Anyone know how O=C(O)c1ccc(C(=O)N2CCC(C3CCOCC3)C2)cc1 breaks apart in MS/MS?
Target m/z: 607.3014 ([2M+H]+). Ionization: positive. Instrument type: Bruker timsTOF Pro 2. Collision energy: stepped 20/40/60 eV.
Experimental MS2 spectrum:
149.023 17 C8H5O3+
154.123 4 C9H16NO+
304.155 100 C17H22NO4+
Collision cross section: 254.6
